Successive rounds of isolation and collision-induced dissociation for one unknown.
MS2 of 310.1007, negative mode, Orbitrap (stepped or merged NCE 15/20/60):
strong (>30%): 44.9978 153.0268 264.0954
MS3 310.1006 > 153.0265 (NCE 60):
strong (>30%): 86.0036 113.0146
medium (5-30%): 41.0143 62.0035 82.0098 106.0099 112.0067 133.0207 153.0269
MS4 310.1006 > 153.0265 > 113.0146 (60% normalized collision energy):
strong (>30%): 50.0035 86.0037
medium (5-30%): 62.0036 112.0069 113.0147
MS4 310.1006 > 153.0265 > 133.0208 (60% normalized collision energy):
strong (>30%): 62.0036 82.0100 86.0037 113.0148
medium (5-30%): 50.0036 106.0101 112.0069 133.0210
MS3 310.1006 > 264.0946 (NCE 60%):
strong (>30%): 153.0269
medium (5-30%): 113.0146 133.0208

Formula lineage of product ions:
C14H14F2N3O3- -(C7H11NO3)-> C7H3F2N2- -(F2H2)-> C7HN2-
C14H14F2N3O3- -(C7H11NO3)-> C7H3F2N2- -(FH)-> C7H2FN2-
C14H14F2N3O3- -(CH2O2)-> C13H12F2N3O-
{"adduct": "[M+HCOO]-", "formula": "C13H13F2N3O", "smiles": "O=C(CCn1cnc2cc(F)c(F)cc21)NC1CC1"}
